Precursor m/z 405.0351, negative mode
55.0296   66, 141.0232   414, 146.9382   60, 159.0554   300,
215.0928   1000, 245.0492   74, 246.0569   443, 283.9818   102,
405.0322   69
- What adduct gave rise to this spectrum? [M-H]-
- Elemental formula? C18H16Cl2N4OS
- Peak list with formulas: 283.9818 C11H8Cl2N3S-, 215.0928 C11H11N4O-
- Output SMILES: C(NC(=O)c1ccccc1)c1nnc(SCc2ccc(Cl)c(Cl)c2)n1C
- Instrument: Orbitrap ID-X
- Collision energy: NCE 30%
